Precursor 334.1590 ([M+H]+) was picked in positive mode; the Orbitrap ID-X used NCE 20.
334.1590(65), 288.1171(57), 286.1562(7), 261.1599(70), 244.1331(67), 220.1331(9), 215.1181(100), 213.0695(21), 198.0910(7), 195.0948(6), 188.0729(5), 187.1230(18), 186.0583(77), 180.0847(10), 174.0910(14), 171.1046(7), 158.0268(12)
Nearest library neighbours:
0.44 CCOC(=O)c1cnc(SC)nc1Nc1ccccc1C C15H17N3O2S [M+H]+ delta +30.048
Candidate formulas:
C17H20F5N (+0.4 ppm), C9H25ClFN7OS (+1.0 ppm), C11H22F3N3O5 (+1.7 ppm), C17H23N3O2S (+1.9 ppm), C15H28NO3PS (-3.1 ppm); 23 CHNOPSFCl formulas within 5 ppm
Elemental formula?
C17H23N3O2S
Major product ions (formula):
288.1171 C15H18N3OS+, 261.1599 C15H21N2O2+, 244.1331 C15H18NO2+, 215.1181 C13H15N2O+, 186.0583 C8H12NO2S+
Which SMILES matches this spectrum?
CCOC(=O)C1=C(C)NC(SC)=NC1c1ccc(N(C)C)cc1
Any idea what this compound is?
ethyl 4-[4-(dimethylamino)phenyl]-6-methyl-2-(methylsulfanyl)-1,4-dihydropyrimidine-5-carboxylate
